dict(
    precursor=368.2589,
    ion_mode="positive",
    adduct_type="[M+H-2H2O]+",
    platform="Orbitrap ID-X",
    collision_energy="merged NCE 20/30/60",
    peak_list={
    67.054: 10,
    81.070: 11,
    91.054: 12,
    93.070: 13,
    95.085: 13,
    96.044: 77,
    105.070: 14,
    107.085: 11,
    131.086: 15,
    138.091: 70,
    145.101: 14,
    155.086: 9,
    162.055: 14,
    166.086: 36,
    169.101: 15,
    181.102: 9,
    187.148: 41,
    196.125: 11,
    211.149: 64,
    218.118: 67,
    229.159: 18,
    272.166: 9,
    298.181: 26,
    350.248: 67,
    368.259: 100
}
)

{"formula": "C24H37NO4", "smiles": "COC1CC(=O)C23C(=O)NC(CC(C)C)C2C(C)C(C)=CC3C=C(C)CCC1O"}
